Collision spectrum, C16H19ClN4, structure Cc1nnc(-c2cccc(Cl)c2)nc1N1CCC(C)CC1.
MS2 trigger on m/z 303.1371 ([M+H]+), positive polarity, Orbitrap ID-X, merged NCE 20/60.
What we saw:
303.1370 (100); 138.0104 (14); 98.0963 (13); 55.0541 (8); 233.0589 (8); 125.1072 (6); 56.0494 (5); 179.0370 (4); 221.0589 (3); 171.0791 (2); 206.0482 (2)
